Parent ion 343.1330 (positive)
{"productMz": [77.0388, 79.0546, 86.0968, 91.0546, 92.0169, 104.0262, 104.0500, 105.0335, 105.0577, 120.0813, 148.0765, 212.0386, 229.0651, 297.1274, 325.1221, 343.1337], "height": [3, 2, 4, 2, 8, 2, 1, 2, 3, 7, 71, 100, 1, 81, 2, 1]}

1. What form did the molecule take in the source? [M+H]+
2. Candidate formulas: C16H24ClN2O2P (-2.0 ppm), C15H22N2O5S (+2.3 ppm), C18H18F4O2 (+4.2 ppm), C17H20F2O5 (-6.3 ppm), C14H23N4O2PS (-6.5 ppm); 74 CHNOPSFCl formulas within 10 ppm
3. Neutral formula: C15H22N2O5S
4. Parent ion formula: C15H23N2O5S+
5. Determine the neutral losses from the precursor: CH2O2 (formic acid (or H2O + CO)) to 297.1274
6. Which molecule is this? (2S)-2-{[4-(dimethylsulfamoyl)phenyl]formamido}-3,3-dimethylbutanoic acid
7. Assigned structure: CN(C)S(=O)(=O)c1ccc(C(=O)NC(C(=O)O)C(C)(C)C)cc1
8. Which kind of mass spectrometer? Bruker timsTOF Pro 2
9. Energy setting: 20/40/60 eV combined
10. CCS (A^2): 185.3
